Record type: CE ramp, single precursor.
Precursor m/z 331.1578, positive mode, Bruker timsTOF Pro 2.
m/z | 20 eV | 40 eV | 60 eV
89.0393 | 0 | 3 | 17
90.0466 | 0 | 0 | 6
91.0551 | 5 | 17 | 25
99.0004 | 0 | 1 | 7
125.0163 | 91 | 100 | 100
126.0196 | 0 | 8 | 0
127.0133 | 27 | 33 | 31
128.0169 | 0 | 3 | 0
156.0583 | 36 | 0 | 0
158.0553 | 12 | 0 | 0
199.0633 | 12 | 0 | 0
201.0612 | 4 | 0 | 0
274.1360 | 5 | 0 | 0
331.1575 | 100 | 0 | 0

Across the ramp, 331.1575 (C19H24ClN2O+) is the base peak at the low end and 125.0163 (C7H6Cl+) at the high end.
Adduct: [M+H]+
Formula: C19H23ClN2O
Smiles: C(C)(CCc1ccccc1)NC(=O)N(C)Cc1ccc(Cl)cc1
